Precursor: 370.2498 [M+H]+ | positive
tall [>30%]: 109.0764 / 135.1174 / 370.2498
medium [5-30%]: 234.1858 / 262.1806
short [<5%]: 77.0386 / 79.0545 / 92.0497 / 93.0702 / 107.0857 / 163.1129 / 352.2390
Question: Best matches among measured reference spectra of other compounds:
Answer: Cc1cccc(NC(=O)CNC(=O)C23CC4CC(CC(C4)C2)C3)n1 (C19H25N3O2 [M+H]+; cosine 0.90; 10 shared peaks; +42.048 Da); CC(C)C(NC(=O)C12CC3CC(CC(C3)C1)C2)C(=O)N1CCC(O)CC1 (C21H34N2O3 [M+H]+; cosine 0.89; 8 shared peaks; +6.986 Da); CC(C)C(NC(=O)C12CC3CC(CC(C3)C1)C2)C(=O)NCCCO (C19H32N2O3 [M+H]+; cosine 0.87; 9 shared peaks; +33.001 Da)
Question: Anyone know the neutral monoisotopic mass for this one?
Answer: 369.2416
Question: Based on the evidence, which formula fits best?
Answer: C22H31N3O2
Question: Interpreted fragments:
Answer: 262.1806 C16H24NO2+, 234.1858 C15H24NO+, 135.1174 C10H15+, 109.0764 C6H9N2+, 92.0497 C6H6N+
Question: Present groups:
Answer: amide, pyridine
Question: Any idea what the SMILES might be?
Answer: Cc1cccc(NC(=O)C(NC(=O)C23CC4CC(CC(C4)C2)C3)C(C)C)n1
Question: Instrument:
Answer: Bruker timsTOF Pro 2
Question: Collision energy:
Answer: 20/40/60 eV combined
Question: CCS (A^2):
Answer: 198.3
